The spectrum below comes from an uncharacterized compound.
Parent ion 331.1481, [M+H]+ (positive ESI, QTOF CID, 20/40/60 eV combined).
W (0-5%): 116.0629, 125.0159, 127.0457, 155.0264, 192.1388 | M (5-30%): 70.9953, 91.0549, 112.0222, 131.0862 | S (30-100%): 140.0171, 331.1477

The [M+H]+ assignment implies a neutral mass of 331.1481 - 1.0073 = 330.1408 Da.
Q: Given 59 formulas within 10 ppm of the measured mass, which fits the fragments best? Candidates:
C15H23FN2O3S -1.6 ppm, 92%
C18H22N2O2S +1.9 ppm, 92%
C11H19FN8OS +6.6 ppm, 92%
Tied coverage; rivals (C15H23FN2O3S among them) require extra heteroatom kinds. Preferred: C18H22N2O2S, +1.9 ppm, RDBE 9.
Annotated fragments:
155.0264 C6H7N2OS+, loss of C12H16O
140.0171 C6H6NOS+, loss of C12H17NO
131.0862 C10H11+, loss of C8H12N2O2S
125.0159 C5H5N2S+, loss of C13H18O2
112.0222 C5H6NS+, loss of C13H17NO2
91.0549 C7H7+, loss of C11H16N2O2S; benzyl/tropylium
Answer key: 4-(2,4-dimethyl-1,3-thiazole-5-carbonyl)-2-(2-phenylethyl)morpholine (C18H22N2O2S); SMILES Cc1nc(C)c(C(=O)N2CCOC(CCc3ccccc3)C2)s1
Note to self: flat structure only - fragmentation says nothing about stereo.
